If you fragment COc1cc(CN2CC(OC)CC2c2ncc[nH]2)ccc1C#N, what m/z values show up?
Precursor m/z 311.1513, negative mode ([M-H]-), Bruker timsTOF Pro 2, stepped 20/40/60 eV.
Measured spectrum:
89.0269 37 C6H3N-
93.0464 59 C5H5N2-
117.0222 222
117.0462 78 C7H5N2-
119.0617 166 C7H7N2-
131.0381 225
133.0645 36 C9H9O-
143.0254 745 C8H3N2O-
146.0609 41 C9H8NO-
156.0320 35 C9H4N2O-
156.0449 78 C10H6NO-
157.0408 53 C9H5N2O-
169.0403 42
182.0481 49 C11H6N2O-
183.0566 286 C11H7N2O-
184.0642 161 C11H8N2O-
197.0720 117 C12H9N2O-
199.0881 252 C12H11N2O-
279.1254 430 C16H15N4O-
311.1519 999 C17H19N4O2-
